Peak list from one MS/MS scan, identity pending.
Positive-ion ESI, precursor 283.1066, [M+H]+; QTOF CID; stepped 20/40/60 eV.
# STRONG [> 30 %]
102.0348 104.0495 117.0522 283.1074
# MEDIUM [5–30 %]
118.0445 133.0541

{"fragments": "133.0541 C8H7NO+, 117.0522 C6H7F2+, 104.0495 C7H6N+", "formula": "C14H13F3N2O", "rdbe": "8", "groups": "amide; nitrile; benzene ring; piperidine; trifluoromethyl", "smiles": "N#Cc1cccc(C(=O)N2CCC(C(F)(F)F)CC2)c1"}
